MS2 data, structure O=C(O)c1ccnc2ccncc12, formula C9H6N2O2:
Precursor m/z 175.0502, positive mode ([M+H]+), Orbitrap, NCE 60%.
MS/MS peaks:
strong (>30%): 96.044 102.034 104.049 129.045 [C8H5N2+] 131.060 [C8H7N2+]
medium (5-30%): 78.034 103.041 175.050 [C9H7N2O2+]
